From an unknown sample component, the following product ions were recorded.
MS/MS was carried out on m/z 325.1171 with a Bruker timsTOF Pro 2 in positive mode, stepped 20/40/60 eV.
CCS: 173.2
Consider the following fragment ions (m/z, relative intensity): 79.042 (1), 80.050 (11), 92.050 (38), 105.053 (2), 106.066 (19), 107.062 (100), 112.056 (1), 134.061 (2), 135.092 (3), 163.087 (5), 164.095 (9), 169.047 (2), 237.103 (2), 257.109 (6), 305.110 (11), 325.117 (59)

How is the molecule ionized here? [M+H]+. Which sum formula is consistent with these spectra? C16H15F3N2O2. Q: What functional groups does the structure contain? amide, benzene ring, pyridine, trifluoromethyl. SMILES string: CC(Oc1ccccc1C(F)(F)F)C(=O)NCc1cccnc1. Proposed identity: N-[(pyridin-3-yl)methyl]-2-[2-(trifluoromethyl)phenoxy]propanamide.
